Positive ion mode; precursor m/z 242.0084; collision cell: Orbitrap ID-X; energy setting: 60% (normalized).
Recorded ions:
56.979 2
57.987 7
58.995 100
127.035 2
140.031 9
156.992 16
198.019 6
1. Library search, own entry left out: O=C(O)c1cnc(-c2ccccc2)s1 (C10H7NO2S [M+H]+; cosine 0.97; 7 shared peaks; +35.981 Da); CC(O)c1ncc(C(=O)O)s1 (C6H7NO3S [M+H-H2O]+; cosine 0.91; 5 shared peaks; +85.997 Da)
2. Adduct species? [M+H]+
3. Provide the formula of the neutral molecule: C10H5F2NO2S
4. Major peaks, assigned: 198.019 C9H6F2NS+
5. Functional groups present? carboxylic acid; benzene ring; thiazole; aryl fluoride
6. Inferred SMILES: O=C(O)c1cnc(-c2ccc(F)c(F)c2)s1
